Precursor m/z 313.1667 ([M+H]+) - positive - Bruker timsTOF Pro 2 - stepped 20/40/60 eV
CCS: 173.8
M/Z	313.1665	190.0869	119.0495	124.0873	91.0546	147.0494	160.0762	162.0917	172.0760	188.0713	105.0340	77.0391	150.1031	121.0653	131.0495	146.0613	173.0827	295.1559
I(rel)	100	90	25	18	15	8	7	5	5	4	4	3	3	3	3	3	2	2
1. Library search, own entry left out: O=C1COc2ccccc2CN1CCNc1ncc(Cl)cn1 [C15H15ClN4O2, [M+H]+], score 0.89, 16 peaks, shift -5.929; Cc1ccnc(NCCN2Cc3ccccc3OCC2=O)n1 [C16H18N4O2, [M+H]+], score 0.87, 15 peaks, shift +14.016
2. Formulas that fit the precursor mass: C10H20N10S (+0.4 ppm), C17H20N4O2 (+2.6 ppm), C16H25ClN2O2 (-3.3 ppm), C13H28O6S (-4.0 ppm); 31 CHNOPSFCl formulas within 10 ppm
3. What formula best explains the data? C17H20N4O2
4. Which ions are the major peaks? 190.0869 C11H12NO2+; 160.0762 C10H10NO+; 124.0873 C6H10N3+; 119.0495 C8H7O+; 91.0546 C7H7+
5. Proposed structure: Cc1cc(NCCN2Cc3ccccc3OCC2=O)nc(C)n1
